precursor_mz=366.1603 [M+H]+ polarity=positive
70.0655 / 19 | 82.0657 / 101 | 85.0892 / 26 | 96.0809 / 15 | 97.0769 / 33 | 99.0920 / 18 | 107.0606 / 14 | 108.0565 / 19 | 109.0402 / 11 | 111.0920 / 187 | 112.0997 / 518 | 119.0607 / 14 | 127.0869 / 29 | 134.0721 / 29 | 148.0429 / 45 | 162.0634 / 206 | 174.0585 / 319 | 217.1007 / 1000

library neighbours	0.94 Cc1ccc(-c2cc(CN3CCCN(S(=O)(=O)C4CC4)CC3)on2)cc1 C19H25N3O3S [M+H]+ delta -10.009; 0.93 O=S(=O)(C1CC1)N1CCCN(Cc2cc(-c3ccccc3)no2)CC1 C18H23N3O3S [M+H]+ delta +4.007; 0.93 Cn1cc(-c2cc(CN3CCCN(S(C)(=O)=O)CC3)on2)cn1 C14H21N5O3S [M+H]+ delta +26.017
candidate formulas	C16H23N5O3S (+2.4 ppm), C14H25F5NO2P (-3.5 ppm), C16H26ClF2N3S (+7.2 ppm); 69 CHNOPSFCl formulas within 10 ppm
formula	C16H23N5O3S
precursor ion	C16H24N5O3S+
groups	tertiary amine; sulfonamide; pyrazole
smiles	Cn1cc(-c2cc(CN3CCCN(S(=O)(=O)C4CC4)CC3)on2)cn1
name	1-(cyclopropanesulfonyl)-4-{[3-(1-methyl-1H-pyrazol-4-yl)-1,2-oxazol-5-yl]methyl}-1,4-diazepane
instrument	Bruker timsTOF Pro 2
collision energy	40 eV
ccs	189.3
